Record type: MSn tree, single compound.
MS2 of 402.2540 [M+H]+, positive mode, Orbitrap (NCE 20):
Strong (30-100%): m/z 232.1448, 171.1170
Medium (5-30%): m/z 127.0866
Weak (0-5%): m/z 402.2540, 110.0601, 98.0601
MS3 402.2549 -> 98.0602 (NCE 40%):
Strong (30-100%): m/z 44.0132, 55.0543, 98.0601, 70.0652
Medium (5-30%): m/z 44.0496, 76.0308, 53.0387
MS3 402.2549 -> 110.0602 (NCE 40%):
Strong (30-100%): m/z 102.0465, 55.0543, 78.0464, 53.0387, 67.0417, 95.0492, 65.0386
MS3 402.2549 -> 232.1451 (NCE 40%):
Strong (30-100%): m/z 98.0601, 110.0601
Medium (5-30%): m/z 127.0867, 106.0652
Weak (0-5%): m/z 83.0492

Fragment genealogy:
C26H32N3O+ -(C21H24N2)-> C5H8NO+
C26H32N3O+ -(C20H24N2)-> C6H8NO+
C26H32N3O+ -(C13H14)-> C13H18N3O+
Elemental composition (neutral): C26H31N3O. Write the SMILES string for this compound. O=C1NCN(c2ccccc2)C12CCN(C1CCC3CCCc4cccc1c43)CC2.
